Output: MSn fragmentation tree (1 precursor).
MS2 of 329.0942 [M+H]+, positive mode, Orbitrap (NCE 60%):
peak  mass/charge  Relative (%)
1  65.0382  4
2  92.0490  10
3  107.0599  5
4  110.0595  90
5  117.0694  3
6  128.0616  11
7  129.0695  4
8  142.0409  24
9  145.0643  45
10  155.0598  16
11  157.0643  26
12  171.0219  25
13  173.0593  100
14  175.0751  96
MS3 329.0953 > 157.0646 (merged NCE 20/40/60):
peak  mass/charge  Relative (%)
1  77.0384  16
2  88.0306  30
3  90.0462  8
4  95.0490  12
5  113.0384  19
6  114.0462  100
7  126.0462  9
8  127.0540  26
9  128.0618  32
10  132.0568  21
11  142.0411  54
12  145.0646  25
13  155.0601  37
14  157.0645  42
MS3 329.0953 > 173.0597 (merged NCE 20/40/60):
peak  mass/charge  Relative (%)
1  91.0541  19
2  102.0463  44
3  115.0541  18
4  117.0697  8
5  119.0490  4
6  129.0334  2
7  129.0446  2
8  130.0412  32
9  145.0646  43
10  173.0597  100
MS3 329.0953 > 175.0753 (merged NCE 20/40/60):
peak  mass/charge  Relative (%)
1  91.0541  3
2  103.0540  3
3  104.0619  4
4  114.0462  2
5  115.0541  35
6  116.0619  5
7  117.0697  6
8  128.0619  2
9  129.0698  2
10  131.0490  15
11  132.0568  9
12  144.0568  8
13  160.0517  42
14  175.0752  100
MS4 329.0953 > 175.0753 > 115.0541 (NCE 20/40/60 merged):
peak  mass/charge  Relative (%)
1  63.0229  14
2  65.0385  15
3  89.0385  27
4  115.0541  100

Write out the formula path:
C17H17N2O3S+ -(C6H8N2O2S)-> C11H9O+
{"formula": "C17H16N2O3S", "smiles": "COc1ccc(S(=O)(=O)NCc2ccccn2)c2ccccc12", "name": "4-methoxy-N-[(pyridin-2-yl)methyl]naphthalene-1-sulfonamide"}
